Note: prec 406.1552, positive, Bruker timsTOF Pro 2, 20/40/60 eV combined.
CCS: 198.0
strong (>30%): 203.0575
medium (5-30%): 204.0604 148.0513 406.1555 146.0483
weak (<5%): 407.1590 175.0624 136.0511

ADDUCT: [M+H]+
FORMULA: C18H23N5O4S
SMILES: Cc1c(C(=O)N2CCS(=O)(=O)C3(CCCCC3)C2)cnn1-c1ccc(=O)[nH]n1
